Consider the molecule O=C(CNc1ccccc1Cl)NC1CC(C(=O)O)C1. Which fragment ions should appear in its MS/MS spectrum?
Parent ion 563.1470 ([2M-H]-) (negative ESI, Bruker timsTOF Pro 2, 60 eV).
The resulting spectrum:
mzs: [114.055, 126.012, 165.022, 209.048, 237.080, 281.070]
intensities: [999, 21, 26, 66, 53, 441]
ann: ["C5H8NO2-", "C6H5ClN-", "C8H6ClN2-", "C10H10ClN2O-", "C12H14ClN2O-", "C13H14ClN2O3-"]
